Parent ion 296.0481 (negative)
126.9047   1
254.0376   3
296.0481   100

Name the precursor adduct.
[M-H]-
Which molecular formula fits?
C17H12ClNO2
Proposed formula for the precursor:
C17H11ClNO2-
Structure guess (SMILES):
C(C)(=O)c1c(-c2ccccc2)c2cc(Cl)ccc2[nH]c1=O
Which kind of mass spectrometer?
Orbitrap ID-X
CE:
NCE 20
